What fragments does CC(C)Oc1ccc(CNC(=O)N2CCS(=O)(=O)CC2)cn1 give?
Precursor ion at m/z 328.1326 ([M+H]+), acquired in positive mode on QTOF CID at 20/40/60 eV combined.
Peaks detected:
peakList <- data.frame(mz_array = c(286.0861, 151.0506, 108.0448, 133.0399, 136.0431, 96.0449, 328.1329, 80.0500, 105.0452, 162.0225, 78.0343, 106.0291),
  intensity_array = c(100, 80, 80, 21, 17, 15, 12, 9, 5, 4, 4, 2),
  assignment = c("C11H16N3O4S+", "C7H7N2O2+", "C6H6NO+", "C7H5N2O+", "C4H10NO2S+", "C5H6NO+", "C14H22N3O4S+", "C5H6N+", "C6H5N2+", "C5H8NO3S+", "C5H4N+", "C6H4NO+"))
